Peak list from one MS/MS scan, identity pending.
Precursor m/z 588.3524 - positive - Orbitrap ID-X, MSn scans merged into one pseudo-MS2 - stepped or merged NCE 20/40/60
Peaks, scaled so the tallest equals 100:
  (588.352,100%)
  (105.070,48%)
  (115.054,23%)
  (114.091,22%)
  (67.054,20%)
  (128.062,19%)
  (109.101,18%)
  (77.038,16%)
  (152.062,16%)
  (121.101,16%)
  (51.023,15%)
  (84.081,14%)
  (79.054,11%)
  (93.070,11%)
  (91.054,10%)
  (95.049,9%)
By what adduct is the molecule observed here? [M+H]+
Exact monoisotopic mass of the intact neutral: 587.3458
Fragment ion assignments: 115.054 C9H7+; 114.091 C6H12NO+; 105.070 C8H9+
Give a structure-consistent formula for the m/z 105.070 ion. C8H9+
Assign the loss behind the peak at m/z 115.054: C24H43NO8
Are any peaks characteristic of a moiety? 84.081 = tetrahydropyridinium (piperidine type)
What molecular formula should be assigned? C33H49NO8
So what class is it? Lipids and lipid-like molecules / Steroids and steroid derivatives
What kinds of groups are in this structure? ketone, alcohol, secondary amine, glycoside, piperidine
Structure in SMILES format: CC1=C2C(=O)C3C(CC=C4CC(OC5OC(CO)C(O)C(O)C5O)CCC43C)C2CCC12OC1CC(C)CNC1C2C
Proper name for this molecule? Pseudojervine
Which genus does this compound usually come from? Veratrum
